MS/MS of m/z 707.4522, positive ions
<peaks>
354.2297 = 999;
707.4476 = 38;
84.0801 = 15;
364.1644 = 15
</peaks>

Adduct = [2M+H]+
Neutral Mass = 353.2216
Formula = C20H27N5O
Smiles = CC(C)(C)C1CN(C(=O)c2cn(C3CCCNC3)nn2)c2ccccc21
Instrument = Bruker timsTOF Pro 2
Collision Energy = 20 eV
Ccs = 267.2
